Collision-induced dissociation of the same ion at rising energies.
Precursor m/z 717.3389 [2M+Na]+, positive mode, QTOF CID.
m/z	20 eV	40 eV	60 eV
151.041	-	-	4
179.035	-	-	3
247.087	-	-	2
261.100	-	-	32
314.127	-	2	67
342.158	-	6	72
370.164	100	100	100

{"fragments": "370.164 C20H21N5NaO+; 261.100 C15H14N2NaO+", "formula": "C20H21N5O", "smiles": "O=C(c1cccc2cccnc12)N1CCCC1Cn1cc(C2CC2)nn1"}
